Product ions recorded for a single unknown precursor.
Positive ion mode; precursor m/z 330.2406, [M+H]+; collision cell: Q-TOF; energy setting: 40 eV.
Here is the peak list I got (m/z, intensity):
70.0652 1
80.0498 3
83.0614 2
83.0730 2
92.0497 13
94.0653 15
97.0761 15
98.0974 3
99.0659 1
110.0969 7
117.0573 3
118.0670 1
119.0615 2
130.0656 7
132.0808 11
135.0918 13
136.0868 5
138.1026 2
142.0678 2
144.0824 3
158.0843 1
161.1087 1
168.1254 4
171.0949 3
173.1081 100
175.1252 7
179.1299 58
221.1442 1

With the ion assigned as [M+H]+, the free molecule has mass 330.2406 - 1.0073 = 329.2333.
Tolerance 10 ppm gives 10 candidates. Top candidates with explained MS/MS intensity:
C17H27N7 +1.6 ppm, 98%
C14H28FN7O -1.9 ppm, 58%
C14H31N7S -8.6 ppm, 52%
Looks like C17H27N7 is the answer: fragments fit, +1.6 ppm, RDBE 8.
MS2 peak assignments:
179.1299 C9H15N4+, loss of C8H13N3
175.1252 C11H15N2+, loss of C6H13N5
173.1081 C11H13N2+, loss of C6H15N5
135.0918 C8H11N2+, loss of C9H17N5
132.0808 C9H10N+, loss of C8H18N6
130.0656 C9H8N+, loss of C8H20N6
110.0969 C7H12N+, loss of C10H16N6
94.0653 C6H8N+, loss of C11H20N6
92.0497 C6H6N+, loss of C11H22N6
Portions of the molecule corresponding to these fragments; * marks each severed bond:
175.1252 *CC1CCN(C)C1c1cccnc1
173.1081 *CC1CCN(C)C1c1cccnc1
135.0918 *CN(C)C(*)c1cccnc1
92.0497 *C(*)c1cccnc1
Taken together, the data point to CC(C)n1nnnc1CN(C)CC1CCN(C)C1c1cccnc1 (C17H27N7).
